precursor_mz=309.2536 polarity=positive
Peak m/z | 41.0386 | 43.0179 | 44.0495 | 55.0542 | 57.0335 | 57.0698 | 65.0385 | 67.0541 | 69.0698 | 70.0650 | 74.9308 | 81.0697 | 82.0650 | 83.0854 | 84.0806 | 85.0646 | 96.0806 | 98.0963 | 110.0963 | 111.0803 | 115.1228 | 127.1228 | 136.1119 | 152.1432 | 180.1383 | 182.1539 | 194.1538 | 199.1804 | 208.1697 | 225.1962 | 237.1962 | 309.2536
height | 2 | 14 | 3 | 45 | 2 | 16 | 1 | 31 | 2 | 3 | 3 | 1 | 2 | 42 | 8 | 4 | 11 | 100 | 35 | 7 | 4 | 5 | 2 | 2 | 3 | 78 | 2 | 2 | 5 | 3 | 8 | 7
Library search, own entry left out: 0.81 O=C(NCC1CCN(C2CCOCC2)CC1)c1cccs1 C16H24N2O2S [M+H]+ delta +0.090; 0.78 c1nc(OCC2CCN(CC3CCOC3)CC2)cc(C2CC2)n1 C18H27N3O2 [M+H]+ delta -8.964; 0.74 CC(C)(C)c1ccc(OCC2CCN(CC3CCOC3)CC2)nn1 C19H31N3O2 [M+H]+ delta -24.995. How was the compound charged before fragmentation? [M+H]+. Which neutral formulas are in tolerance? C18H32N2O2 (-0.2 ppm), C11H32N8S (-2.4 ppm), C13H33ClN6 (+2.6 ppm), C15H33FN2O3 (-3.9 ppm), C11H29FN8O (+4.8 ppm). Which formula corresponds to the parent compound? C18H32N2O2. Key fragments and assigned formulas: 182.1539 C11H20NO+, 98.0963 C6H12N+, 55.0542 C4H7+. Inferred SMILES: O=C(CC1CCCC1)NCC1CCN(C2CCOCC2)CC1. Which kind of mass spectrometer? Orbitrap ID-X. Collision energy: NCE 60%.
